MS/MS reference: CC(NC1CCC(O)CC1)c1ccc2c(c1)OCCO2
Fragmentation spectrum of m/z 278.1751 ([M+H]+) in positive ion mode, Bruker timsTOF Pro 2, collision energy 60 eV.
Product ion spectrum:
mz = { 65.0400, 91.0550, 107.0501, 119.0512, 145.0666, 163.0745 };
intensity = { 0.11, 1.00, 0.25, 0.30, 0.11, 0.42 };
label = ["C5H5+", "C7H7+", "C7H7O+", "C8H7O+", "C10H9O+", ""]
Ion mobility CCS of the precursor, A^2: 250.4
